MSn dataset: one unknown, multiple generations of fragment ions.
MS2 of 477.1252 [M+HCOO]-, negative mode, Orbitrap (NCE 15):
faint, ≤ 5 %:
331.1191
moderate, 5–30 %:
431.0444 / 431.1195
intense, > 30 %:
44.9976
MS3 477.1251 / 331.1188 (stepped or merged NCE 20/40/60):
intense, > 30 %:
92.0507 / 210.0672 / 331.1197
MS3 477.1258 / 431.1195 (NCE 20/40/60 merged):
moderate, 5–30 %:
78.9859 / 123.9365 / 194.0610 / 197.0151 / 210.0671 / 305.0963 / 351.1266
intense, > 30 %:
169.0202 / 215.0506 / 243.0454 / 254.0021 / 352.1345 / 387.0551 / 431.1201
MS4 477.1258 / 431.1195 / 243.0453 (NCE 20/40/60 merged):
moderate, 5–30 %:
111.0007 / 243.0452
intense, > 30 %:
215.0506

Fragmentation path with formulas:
C23H26ClN2O5S-, minus CH2O2 gives C22H24ClN2O3S-
Give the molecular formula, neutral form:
C22H25ClN2O3S
Best-matching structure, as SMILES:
CS(=O)(=O)N(Cc1ccccc1Cl)c1ccc(C(=O)NC2CC3CCC2C3)cc1
What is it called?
N-bicyclo[2.2.1]hept-2-yl-4-[(2-chlorobenzyl)(methylsulfonyl)amino]benzamide
